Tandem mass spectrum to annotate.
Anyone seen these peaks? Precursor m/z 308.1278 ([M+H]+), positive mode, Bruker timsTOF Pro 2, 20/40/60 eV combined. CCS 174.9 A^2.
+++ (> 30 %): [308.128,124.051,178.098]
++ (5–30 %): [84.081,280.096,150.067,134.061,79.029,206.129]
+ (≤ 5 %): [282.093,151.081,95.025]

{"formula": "C14H18ClN5O", "smiles": "CCOc1cc(N2CCC(n3cc(Cl)cn3)CC2)ncn1"}
